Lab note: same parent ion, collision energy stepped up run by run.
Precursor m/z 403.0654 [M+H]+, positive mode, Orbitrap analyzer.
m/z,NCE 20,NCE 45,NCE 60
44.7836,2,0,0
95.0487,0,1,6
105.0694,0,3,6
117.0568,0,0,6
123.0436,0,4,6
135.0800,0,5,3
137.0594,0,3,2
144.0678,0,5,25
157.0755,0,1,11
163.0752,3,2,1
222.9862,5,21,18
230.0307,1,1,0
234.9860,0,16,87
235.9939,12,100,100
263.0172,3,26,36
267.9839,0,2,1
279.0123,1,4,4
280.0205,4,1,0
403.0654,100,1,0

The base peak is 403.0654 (C19H20BrN2O3+) when the collision energy is low and 235.9939 (C10H9BrN2+) when it is high.
Main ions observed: 263.0172 C12H12BrN2+; 235.9939 C10H9BrN2+; 234.9860 C10H8BrN2+; 222.9862 C9H8BrN2+; 157.0755 C10H9N2+; 144.0678 C9H8N2+
Assigned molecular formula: C19H19BrN2O3
Write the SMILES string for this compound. COc1ccc(OCC(O)Cn2cnc(-c3ccc(Br)cc3)c2)cc1
State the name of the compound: 1-[4-(4-Bromo-phenyl)-imidazol-1-yl]-3-(4-methoxy-phenoxy)-propan-2-ol
